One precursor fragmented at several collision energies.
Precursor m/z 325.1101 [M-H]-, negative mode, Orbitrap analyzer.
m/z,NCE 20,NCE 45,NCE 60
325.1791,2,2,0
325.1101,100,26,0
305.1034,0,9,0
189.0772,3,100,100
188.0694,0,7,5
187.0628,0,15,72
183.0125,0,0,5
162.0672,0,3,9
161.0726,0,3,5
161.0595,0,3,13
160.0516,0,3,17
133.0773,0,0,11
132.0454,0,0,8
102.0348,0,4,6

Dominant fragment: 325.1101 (C17H14FN4O2-) at low energy, 189.0772 (C9H9N4O-) at high energy.
formula: C17H15FN4O2
smiles: O=C(Cc1ccccc1F)N1CCc2c(nc3cc[nH]n3c2=O)C1
